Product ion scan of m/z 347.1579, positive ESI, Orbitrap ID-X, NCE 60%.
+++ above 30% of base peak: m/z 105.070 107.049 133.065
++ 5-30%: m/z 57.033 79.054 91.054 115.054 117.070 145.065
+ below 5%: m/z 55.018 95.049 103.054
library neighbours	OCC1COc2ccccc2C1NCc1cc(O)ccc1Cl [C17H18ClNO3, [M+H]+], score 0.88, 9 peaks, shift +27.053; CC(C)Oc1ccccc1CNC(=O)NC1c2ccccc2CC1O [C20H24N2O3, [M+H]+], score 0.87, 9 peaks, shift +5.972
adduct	[M+H]+
candidate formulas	C16H21F3N2O3 (+0.6 ppm), C20H24FO2P (+2.4 ppm), C19H23FN2OS (-2.6 ppm), C13H22F4N2O4 (-2.7 ppm); 32 CHNOPSFCl formulas within 5 ppm
formula	C16H21F3N2O3
diagnostic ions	91.054 = benzyl/tropylium
smiles	N(C(=O)NC(C(C)C)C(F)(F)F)C1c2ccccc2OCC1CO
